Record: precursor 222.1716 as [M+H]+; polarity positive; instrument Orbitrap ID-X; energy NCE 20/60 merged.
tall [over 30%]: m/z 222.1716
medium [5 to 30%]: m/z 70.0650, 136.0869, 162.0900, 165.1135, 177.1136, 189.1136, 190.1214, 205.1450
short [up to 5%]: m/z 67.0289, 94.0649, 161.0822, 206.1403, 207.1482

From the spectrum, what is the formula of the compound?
C11H19N5
Any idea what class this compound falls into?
Organic nitrogen compounds > Organonitrogen compounds > Amines
Give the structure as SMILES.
CC(C)c1cc(N2CCC(N)C2)nc(N)n1
